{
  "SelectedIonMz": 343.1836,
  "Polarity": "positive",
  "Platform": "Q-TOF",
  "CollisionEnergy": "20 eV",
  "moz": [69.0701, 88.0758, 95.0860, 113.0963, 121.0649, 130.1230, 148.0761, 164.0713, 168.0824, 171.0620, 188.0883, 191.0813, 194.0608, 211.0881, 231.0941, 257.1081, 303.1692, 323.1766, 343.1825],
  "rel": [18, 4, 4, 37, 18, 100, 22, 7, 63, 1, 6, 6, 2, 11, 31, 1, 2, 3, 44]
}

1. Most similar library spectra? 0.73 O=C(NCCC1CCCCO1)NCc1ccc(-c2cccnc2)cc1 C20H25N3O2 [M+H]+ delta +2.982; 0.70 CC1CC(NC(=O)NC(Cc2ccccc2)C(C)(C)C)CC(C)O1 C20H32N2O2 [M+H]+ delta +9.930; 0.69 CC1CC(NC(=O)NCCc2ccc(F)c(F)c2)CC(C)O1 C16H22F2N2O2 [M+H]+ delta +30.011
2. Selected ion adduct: [M+H]+
3. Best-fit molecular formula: C17H24F2N2O3
4. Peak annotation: 231.0941 C10H13F2N2O2+, 168.0824 C9H11FNO+, 148.0761 C9H10NO+, 130.1230 C7H16NO+, 113.0963 C7H13O+
5. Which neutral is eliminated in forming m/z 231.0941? C7H12O
6. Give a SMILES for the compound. CC1CC(NC(=O)NCCc2ccccc2OC(F)F)CC(C)O1
